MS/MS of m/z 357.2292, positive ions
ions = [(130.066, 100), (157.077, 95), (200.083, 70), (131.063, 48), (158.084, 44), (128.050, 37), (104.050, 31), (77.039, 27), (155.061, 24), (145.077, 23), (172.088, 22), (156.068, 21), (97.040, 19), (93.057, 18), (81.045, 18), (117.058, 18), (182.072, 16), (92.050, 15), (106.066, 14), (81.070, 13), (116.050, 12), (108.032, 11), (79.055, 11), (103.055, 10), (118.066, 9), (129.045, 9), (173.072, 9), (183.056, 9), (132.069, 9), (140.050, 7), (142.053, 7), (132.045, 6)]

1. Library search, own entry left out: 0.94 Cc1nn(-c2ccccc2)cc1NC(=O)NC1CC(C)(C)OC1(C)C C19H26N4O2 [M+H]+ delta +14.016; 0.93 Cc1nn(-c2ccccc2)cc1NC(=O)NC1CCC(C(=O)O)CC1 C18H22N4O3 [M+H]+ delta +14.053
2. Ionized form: [M+H]+
3. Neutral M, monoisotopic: 356.2212
4. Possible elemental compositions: C15H31F3N4S (-0.6 ppm), C20H28N4O2 (+2.0 ppm), C14H30F2N4O4 (-4.5 ppm), C20H33FO2S (+9.5 ppm); 35 CHNOPSFCl formulas within 10 ppm
5. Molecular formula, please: C20H28N4O2
6. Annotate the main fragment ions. 200.083 C11H10N3O+; 157.077 C10H9N2+; 128.050 C9H6N+
7. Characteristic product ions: 77.039 = phenyl
8. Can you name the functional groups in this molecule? urea; benzene ring; pyrazole
9. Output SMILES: c1(NC(=O)NC2CCC(OC(C)C)CC2)cn(-c2ccccc2)nc1C
10. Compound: 3-(3-methyl-1-phenyl-1H-pyrazol-4-yl)-1-[4-(propan-2-yloxy)cyclohexyl]urea
11. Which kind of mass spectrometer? Bruker timsTOF Pro 2
12. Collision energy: 60 eV
13. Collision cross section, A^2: 204.9
